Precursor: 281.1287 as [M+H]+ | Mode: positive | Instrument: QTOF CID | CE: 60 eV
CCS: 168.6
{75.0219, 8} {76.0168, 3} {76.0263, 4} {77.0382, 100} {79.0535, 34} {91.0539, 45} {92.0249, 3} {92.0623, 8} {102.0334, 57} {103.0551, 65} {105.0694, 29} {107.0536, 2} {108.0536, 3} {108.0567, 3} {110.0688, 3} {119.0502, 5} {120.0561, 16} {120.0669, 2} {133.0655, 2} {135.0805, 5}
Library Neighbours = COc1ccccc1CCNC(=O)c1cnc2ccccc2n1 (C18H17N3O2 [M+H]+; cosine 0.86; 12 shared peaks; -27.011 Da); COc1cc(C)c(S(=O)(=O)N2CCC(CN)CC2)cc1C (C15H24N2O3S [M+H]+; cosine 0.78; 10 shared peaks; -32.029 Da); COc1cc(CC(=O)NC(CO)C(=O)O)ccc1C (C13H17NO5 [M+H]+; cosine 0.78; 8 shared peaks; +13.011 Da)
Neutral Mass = 280.1212
Candidate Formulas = C9H18ClFN6O (-0.1 ppm), C17H16N2O2 (+0.9 ppm), C11H18F2N2O4 (-7.3 ppm); 25 CHNOPSFCl formulas within 10 ppm
Formula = C17H16N2O2
Smiles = COc1ccc(CCNC(=O)c2ccc(C#N)cc2)cc1
